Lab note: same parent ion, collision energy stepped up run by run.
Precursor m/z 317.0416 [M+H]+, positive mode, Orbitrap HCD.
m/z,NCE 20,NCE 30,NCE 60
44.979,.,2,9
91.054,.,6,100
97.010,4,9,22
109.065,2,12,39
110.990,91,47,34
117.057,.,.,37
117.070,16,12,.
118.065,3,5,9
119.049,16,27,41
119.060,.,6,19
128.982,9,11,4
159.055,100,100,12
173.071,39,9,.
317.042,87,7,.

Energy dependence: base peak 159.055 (C9H7N2O+) at low CE -> 91.054 (C7H7+) at high CE.
- MS2 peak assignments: 159.055 C9H7N2O+, 128.982 C5H5S2+, 119.060 C7H7N2+, 110.990 C5H3OS+, 97.010 C5H5S+, 91.054 C7H7+
- State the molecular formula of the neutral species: C15H12N2O2S2
- Proper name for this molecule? 2-{[5-(3-methylphenyl)-1,3,4-oxadiazol-2-yl]sulfanyl}-1-(2-thienyl)ethanone
- Annotation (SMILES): Cc1cccc(-c2nnc(SCC(=O)c3cccs3)o2)c1
